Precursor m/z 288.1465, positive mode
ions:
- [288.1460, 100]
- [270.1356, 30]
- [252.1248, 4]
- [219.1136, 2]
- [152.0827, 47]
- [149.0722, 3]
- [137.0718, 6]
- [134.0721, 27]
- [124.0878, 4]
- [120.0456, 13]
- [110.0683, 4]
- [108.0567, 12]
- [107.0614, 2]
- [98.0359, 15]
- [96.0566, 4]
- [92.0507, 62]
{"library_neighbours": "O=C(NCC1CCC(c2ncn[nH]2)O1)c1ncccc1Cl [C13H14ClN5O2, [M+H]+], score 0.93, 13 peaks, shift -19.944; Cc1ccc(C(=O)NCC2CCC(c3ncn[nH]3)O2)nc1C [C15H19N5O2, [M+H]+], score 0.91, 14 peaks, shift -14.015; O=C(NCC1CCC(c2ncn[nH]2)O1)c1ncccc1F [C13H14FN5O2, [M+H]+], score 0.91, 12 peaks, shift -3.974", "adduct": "[M+H]+", "neutral_mass": "287.1382", "formula": "C14H17N5O2", "fragments": "270.1356 C14H16N5O+, 152.0827 C7H10N3O+, 92.0507 C6H6N+", "neutral_losses": "H2O (water) to 270.1356", "smiles": "Cc1cccnc1C(=O)NCC1CCC(c2ncn[nH]2)O1", "name": "3-methyl-N-{[(2R,5S)-5-(1H-1,2,4-triazol-5-yl)oxolan-2-yl]methyl}pyridine-2-carboxamide", "instrument": "Bruker timsTOF Pro 2", "collision_energy": "stepped 20/40/60 eV"}
